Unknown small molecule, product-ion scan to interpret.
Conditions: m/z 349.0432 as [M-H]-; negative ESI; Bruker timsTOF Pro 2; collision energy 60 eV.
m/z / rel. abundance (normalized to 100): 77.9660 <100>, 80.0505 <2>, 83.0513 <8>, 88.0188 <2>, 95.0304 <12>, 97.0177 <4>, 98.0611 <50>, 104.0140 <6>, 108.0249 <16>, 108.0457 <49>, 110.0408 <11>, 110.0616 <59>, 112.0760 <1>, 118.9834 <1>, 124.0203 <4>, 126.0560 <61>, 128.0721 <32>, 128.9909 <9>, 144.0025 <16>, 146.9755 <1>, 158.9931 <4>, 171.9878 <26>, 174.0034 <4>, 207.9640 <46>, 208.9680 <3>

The [M-H]- assignment implies a neutral mass of 349.0432 + 1.0073 = 350.0505 Da.
135 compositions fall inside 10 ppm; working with C13H16ClFN2O4S (+0.4 ppm; RDBE 6).
Key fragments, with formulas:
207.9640 C6H4ClFNO2S-, loss of C7H11NO2
128.0721 C6H10NO2-, loss of C7H5ClFNO2S
126.0560 C6H8NO2-, loss of C7H7ClFNO2S
110.0616 C6H8NO-, loss of C7H7ClFNO3S
108.0457 C6H6NO-, loss of C7H9ClFNO3S
98.0611 C5H8NO-, loss of C8H7ClFNO3S
77.9660 NO2S-, loss of C13H15ClFNO2
Fragments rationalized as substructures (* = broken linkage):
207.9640 *NS(=O)(=O)c1ccc(F)cc1Cl
128.0721 *C1(C(N)=O)CCOCC1
126.0560 *C1(C(N)=O)CCOCC1
110.0616 *NCC1(*)CCOCC1
With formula C13H16ClFN2O4S, the structure that explains the spectrum is NC(=O)C1(CNS(=O)(=O)c2ccc(F)cc2Cl)CCOCC1.
